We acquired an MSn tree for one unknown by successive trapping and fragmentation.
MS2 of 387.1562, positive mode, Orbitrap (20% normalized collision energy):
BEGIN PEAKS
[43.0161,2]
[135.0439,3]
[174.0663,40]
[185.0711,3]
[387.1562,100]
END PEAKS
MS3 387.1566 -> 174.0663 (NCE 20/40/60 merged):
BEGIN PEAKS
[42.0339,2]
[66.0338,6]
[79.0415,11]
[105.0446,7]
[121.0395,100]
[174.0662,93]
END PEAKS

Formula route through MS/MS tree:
C21H19N6O2+ -(C12H11N3O)-> C9H8N3O+
{"adduct": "[M+H]+", "formula": "C21H18N6O2", "smiles": "Cc1c(C(=O)N2CC(c3nc(-c4ccncc4)no3)C2)cnn1-c1ccccc1"}
